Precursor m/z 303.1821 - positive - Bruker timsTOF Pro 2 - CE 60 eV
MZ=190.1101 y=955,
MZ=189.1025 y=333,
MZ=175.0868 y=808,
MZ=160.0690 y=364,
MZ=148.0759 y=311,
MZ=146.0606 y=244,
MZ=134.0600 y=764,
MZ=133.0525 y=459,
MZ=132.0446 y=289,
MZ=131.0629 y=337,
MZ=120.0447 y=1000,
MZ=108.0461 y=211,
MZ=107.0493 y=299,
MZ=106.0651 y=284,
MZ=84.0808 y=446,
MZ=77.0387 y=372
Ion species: [M+H]+. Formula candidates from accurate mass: C9H22N10S (-0.5 ppm), C16H22N4O2 (+1.8 ppm), C14H27N2O3P (-3.7 ppm), C11H22F4N4O (+6.1 ppm), C14H21F3N4 (+9.9 ppm); 16 CHNOPSFCl formulas within 10 ppm. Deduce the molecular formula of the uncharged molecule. C16H22N4O2. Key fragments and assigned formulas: 190.1101 C11H14N2O+; 175.0868 C10H11N2O+; 134.0600 C8H8NO+; 120.0447 C7H6NO+; 84.0808 C5H10N+. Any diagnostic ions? 77.0387 = phenyl. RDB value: 8. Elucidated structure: COc1ccccc1N1CCN(C(C)c2nnc(C)o2)CC1.
